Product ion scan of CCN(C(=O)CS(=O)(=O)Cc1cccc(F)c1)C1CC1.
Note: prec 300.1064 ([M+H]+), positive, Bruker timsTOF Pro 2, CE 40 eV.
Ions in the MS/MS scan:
83.030 (6), 84.081 (3), 86.097 (14), 109.045 (100), 112.076 (6)
Ion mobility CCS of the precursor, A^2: 161.1
